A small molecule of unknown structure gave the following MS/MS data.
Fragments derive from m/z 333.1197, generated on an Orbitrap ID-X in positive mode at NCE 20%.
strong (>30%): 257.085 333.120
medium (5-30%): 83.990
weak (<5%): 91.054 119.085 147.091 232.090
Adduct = [M+H]+
Formula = C16H20N4S2
Smiles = CCCSCc1nnc2sc(C(CC)c3ccccc3)nn12
